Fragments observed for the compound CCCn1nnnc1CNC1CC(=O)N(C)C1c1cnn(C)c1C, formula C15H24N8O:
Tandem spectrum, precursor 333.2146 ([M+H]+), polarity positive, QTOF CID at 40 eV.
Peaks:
125.071 (100)[C6H9N2O+]  190.099 (44)[C10H12N3O+]  109.077 (36)[C6H9N2+]  162.102 (27)[C9H12N3+]  97.053 (23)[C3H5N4+]  135.092 (22)[C8H11N2+]  96.045 (20)[C5H6NO+]  178.097 (15)[C9H12N3O+]  123.092 (14)[C7H11N2+]  133.075 (10)[C8H9N2+]  161.095 (10)  162.079 (10)[C7H8N5+]  96.069 (9)[C5H8N2+]  221.142 (8)[C11H17N4O+]  134.070 (7)[C7H8N3+]  126.080 (6)[C4H8N5+]  98.060 (6)[C5H8NO+]  148.087 (5)[C8H10N3+]
